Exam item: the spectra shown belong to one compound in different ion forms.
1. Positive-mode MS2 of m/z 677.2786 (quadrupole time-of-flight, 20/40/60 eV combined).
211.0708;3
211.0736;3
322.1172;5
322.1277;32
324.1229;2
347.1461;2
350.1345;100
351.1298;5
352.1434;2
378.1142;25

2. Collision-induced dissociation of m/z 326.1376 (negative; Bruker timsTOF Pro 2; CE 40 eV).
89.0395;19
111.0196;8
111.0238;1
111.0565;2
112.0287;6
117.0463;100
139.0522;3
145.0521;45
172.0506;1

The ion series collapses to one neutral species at 327.1447 from 677.2786 as [2M+Na]+; 327.1449 from 326.1376 as [M-H]-.
Formula: C15H17N7O2
Fragments: from the [M-H]- precursor, 145.0521 C7H5N4-
Name: N-[1-(3-methyl-1,2,4-oxadiazol-5-yl)ethyl]-2-(5-phenyl-2H-1,2,3,4-tetrazol-2-yl)propanamide
Smiles: Cc1noc(C(C)NC(=O)C(C)n2nnc(-c3ccccc3)n2)n1
